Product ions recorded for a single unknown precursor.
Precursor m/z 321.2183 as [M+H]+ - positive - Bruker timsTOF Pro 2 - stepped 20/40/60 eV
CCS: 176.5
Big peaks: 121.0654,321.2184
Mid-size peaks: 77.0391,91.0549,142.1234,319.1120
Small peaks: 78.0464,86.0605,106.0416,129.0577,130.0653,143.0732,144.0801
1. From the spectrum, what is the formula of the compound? C18H28N2O3
2. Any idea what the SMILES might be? CCC1(C)COCCN1CC(=O)N(C)Cc1ccc(OC)cc1
